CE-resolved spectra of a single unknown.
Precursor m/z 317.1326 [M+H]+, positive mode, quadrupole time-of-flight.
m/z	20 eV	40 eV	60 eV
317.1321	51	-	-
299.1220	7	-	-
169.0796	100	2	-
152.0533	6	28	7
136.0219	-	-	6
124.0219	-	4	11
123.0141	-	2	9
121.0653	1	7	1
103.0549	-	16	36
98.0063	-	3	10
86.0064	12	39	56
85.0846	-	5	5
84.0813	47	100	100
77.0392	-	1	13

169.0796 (C8H13N2S+) rules the low-energy spectrum, and 84.0813 (C5H10N+) rules the high-energy one.
Q: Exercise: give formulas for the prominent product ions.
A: 169.0796 C8H13N2S+; 152.0533 C8H10NS+; 124.0219 C6H6NS+; 103.0549 C8H7+; 86.0064 C3H4NS+; 84.0813 C5H10N+; 77.0392 C6H5+
Q: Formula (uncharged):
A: C17H20N2O2S
Q: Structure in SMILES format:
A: O=C(C(O)Cc1ccccc1)N1CCCCC1c1nccs1
